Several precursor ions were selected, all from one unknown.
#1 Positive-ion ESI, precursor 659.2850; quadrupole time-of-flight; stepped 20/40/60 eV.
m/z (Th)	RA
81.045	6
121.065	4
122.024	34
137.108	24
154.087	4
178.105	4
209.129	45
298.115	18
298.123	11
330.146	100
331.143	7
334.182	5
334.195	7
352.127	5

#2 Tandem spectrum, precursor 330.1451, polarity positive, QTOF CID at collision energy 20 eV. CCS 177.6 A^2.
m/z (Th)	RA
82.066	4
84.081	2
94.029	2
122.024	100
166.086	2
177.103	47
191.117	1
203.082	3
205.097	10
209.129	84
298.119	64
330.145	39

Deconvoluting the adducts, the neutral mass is 329.1389 from 659.2850 as [2M+H]+; 329.1378 from 330.1451 as [M+H]+.
1. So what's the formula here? C17H19N3O4
2. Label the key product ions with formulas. from the [M+H]+ precursor, 298.119 C16H16N3O3+; 209.129 C11H17N2O2+; 205.097 C11H13N2O2+; 177.103 C10H13N2O+; 122.024 C6H4NO2+
3. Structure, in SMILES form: COC(=O)c1cccn1C1CCN(C(=O)c2ccc(O)nc2)CC1
4. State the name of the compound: methyl 1-[1-(6-hydroxypyridine-3-carbonyl)piperidin-4-yl]-1H-pyrrole-2-carboxylate
